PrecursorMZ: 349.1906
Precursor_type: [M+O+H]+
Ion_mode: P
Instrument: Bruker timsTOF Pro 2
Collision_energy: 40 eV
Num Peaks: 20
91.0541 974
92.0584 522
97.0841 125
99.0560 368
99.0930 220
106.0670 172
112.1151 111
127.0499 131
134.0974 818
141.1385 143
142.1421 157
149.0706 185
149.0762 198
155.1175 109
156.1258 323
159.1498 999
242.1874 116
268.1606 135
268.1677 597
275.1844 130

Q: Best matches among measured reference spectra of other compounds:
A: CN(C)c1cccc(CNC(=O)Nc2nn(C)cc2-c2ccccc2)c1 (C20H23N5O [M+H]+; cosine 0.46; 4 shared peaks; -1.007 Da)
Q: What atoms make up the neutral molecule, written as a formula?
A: C14H28N4O3S
Q: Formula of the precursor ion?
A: C14H29N4O4S+
Q: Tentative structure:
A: CCC(O)CN1CCN(C(=O)C(CCSC)NC(N)=O)CC1
